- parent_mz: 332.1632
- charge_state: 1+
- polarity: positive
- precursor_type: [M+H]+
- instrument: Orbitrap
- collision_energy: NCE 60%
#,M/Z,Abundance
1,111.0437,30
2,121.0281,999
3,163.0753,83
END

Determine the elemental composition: C22H21NO2
Main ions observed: 163.0753 C10H11O2+, 121.0281 C7H5O2+
Degree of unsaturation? 13
Annotated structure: CCCOc1ccc(C(=O)Nc2ccc3c4c(cccc24)CC3)cc1
